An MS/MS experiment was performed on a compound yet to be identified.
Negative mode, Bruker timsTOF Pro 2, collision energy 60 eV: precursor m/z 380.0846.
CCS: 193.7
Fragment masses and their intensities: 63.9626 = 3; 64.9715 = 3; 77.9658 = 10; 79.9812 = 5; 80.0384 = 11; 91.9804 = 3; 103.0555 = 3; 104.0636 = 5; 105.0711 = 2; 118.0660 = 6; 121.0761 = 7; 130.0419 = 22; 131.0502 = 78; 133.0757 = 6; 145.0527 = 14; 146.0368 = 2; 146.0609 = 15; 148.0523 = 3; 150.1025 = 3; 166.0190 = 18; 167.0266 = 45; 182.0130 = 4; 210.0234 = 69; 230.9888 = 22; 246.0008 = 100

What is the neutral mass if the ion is [M-H]-? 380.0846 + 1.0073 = 381.0919 Da.
152 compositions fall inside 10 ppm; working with C17H20ClN3O3S (+1.3 ppm; RDBE 9).
Annotated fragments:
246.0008 C9H9ClNO3S-, loss of C8H10N2
230.9888 C9H8ClO3S-, loss of C8H11N3
210.0234 C9H8NO3S-, loss of C8H11ClN2
167.0266 C9H8ClO-, loss of C8H11N3O2S
131.0502 C9H7O-, loss of C8H12ClN3O2S
80.0384 C4H4N2-, loss of C13H15ClNO3S
77.9658 NO2S-, loss of C17H19ClN2O
Annotated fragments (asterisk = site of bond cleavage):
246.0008 *NS(=O)(=O)c1cc(Cl)c2c(c1)CC(C)O2
230.9888 *S(=O)(=O)c1cc(Cl)c2c(c1)CC(C)O2
210.0234 *NS(=O)(=O)c1cc(*)c2c(c1)CC(C)O2
167.0266 *c1cc(Cl)c2c(c1)CC(C)O2
Structure: CC1Cc2cc(S(=O)(=O)NCC3CCn4ccnc4C3)cc(Cl)c2O1 (C17H20ClN3O3S).
